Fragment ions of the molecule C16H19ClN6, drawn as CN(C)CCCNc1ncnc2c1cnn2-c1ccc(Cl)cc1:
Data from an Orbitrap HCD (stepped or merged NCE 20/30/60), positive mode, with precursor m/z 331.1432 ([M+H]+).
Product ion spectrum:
#1 m/z: 58.0651 | I: 0.03 C3H8N+
#2 m/z: 222.0775 | I: 0.06 C12H8N5+
#3 m/z: 223.0853 | I: 0.04 C12H9N5+
#4 m/z: 231.0433 | I: 0.06 C11H8ClN4+
#5 m/z: 245.0463 | I: 0.03 C11H8ClN5+
#6 m/z: 258.0540 | I: 0.31 C12H9ClN5+
#7 m/z: 286.0854 | I: 1.00 C14H13ClN5+
#8 m/z: 331.1426 | I: 0.28 C16H20ClN6+
